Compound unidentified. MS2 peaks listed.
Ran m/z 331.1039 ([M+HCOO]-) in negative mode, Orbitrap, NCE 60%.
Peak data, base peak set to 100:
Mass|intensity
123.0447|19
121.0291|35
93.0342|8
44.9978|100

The [M+HCOO]- assignment implies a neutral mass of 331.1039 - 44.9982 = 286.1057 Da.
16 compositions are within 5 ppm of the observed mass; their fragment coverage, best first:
C9H15ClN8O -0.1 ppm, 100%
C14H22O2S2 -1.5 ppm, 100%
C13H18O7 +1.6 ppm, 100%
C14H14N4O3 -3.1 ppm, 100%
Fragment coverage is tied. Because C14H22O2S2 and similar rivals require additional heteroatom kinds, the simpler C13H18O7 is chosen (+1.6 ppm; RDBE 5).
Observed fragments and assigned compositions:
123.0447 C7H7O2-, loss of C7H12O7
121.0291 C7H5O2-, loss of C7H14O7
93.0342 C6H5O-, loss of C8H14O8
44.9978 CHO2-, loss of C13H18O7
Annotation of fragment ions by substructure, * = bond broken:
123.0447 *Oc1ccccc1CO
121.0291 *Oc1ccccc1CO
93.0342 *Oc1ccccc1*
On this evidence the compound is salicin (C13H18O7), SMILES OCc1ccccc1OC1OC(CO)C(O)C(O)C1O.
Class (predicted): Organic oxygen compounds > Organooxygen compounds > Carbohydrates and carbohydrate conjugates
Documented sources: Salix alba, Salix myrsinifolia, Salix caprea, Salix viminalis, among others
